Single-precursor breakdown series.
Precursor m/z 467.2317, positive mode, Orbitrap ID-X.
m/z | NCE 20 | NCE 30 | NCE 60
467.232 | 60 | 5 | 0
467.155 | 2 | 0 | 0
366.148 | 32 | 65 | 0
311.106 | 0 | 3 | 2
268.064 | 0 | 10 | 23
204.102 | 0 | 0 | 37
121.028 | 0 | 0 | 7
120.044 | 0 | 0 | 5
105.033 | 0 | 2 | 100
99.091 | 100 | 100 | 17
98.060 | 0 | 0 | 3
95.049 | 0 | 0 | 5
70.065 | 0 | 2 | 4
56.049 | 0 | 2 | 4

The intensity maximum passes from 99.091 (C5H11N2+) at low energy to 105.033 (C7H5O+) at high energy.
{"adduct": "[M+H]+", "fragments": "366.148 C17H24N3O4S+; 268.064 C12H14NO4S+; 105.033 C7H5O+; 99.091 C5H11N2+", "formula": "C22H34N4O5S", "smiles": "CCC(C)NC(=O)CN1CCN(C(=O)c2ccc(S(=O)(=O)NCC3CCCO3)cc2)CC1"}
